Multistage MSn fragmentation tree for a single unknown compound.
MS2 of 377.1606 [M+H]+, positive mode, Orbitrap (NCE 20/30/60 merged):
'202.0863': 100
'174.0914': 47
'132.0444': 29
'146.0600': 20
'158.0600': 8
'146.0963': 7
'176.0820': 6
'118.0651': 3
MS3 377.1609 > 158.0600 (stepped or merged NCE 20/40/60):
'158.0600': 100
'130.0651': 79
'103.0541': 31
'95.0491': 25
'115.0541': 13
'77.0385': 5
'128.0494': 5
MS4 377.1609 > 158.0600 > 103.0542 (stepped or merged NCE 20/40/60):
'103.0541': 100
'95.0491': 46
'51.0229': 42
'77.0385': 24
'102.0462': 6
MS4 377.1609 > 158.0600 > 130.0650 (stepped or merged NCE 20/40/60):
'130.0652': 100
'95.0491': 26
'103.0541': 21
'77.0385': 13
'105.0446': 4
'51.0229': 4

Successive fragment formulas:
C21H21N4O3+ -(C11H13N3O2)-> C10H8NO+ -(C2HNO)-> C8H7+
C21H21N4O3+ -(C11H13N3O2)-> C10H8NO+ -(CO)-> C9H8N+
FORMULA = C21H20N4O3
NAME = 3-(2-oxo-1,2,3,4-tetrahydroquinolin-3-yl)-N-(3-oxo-5-phenyl-2,3-dihydro-1H-pyrazol-4-yl)propanamide
SMILES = O=C(CCC1Cc2ccccc2NC1=O)Nc1c(-c2ccccc2)[nH][nH]c1=O
